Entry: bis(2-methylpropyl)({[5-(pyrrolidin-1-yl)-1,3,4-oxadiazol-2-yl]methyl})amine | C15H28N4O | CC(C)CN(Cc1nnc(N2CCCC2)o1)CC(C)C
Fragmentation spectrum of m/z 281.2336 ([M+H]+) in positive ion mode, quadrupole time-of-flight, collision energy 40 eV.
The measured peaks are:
86.0973 28 C5H12N+
96.0811 2 C6H10N+
98.0606 46
100.1126 24 C6H14N+
142.1595 100 C9H20N+
152.0823 18 C7H10N3O+
Ion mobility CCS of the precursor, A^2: 174.0
